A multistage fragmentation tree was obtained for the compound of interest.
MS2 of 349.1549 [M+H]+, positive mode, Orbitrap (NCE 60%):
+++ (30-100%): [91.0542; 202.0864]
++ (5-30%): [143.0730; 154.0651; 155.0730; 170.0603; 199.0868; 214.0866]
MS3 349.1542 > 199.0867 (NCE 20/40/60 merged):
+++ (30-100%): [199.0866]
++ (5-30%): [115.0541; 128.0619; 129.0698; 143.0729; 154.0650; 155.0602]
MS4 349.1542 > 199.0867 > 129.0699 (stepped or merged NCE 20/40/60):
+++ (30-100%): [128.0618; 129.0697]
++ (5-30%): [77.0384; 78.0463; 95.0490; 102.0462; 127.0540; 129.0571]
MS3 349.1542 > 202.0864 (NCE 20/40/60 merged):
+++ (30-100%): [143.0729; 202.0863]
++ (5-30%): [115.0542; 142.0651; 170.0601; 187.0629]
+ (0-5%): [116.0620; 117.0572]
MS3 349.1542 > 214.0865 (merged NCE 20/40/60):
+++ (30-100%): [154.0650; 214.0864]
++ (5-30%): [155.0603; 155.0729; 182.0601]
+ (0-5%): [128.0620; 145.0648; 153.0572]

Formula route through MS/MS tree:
C21H21N2O3+ -(C9H10O2)-> C12H11N2O+
C21H21N2O3+ -(C9H9NO)-> C12H12NO2+
C21H21N2O3+ -(C8H9NO)-> C13H12NO2+
{"formula": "C21H20N2O3", "smiles": "COC(=O)c1ccc2[nH]c3c(c2c1)CCN(C(=O)Cc1ccccc1)C3"}
